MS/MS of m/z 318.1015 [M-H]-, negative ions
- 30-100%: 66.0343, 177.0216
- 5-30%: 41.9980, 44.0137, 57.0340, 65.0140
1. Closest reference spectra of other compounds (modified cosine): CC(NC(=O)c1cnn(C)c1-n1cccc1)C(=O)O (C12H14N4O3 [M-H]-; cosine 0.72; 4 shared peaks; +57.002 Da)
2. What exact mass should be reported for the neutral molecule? 319.1088
3. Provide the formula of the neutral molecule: C16H18ClN3O2
4. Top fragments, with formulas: 66.0343 C4H4N-; 44.0137 CH2NO-; 41.9980 CNO-
5. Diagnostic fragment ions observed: 41.9980 = cyanate
6. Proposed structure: CC1COCCN(C(=O)c2cc(-c3ccccc3Cl)n[nH]2)C1
7. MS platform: Orbitrap ID-X
8. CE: NCE 45
